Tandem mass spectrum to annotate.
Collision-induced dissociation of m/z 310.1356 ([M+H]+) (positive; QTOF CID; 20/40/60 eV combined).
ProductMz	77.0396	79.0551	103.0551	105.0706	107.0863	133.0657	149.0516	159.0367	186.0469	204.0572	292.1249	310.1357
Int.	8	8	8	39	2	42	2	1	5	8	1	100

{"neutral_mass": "309.1277", "precursor_ion": "C18H17FN3O+", "fragments": "204.0572 C10H7FN3O+, 186.0469 C10H5FN3+, 133.0657 C9H9O+", "formula": "C18H16FN3O", "rdbe": "12", "groups": "amide, benzene ring, pyrazole, aryl fluoride", "smiles": "Cc1cc(C)cc(C(=O)Nc2c[nH]nc2-c2ccccc2F)c1", "name": "N-[3-(2-fluorophenyl)-1H-pyrazol-4-yl]-3,5-dimethylbenzamide"}
